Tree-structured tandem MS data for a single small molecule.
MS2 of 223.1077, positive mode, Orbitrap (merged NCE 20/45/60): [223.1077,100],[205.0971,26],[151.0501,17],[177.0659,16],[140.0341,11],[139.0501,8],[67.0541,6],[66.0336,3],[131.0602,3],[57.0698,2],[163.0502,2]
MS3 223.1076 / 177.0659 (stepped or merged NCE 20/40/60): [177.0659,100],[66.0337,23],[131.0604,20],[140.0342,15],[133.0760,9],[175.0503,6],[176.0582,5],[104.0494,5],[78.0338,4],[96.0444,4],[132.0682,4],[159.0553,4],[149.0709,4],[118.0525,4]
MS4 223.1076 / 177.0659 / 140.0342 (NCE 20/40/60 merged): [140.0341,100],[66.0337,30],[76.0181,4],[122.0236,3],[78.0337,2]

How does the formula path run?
C11H15N2O3+, minus C2H6O gives C9H9N2O2+
Question: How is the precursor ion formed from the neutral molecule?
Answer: [M+H]+
Question: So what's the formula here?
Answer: C11H14N2O3
Question: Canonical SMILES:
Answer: O=C(O)c1ccnc(N2CCCC2CO)c1
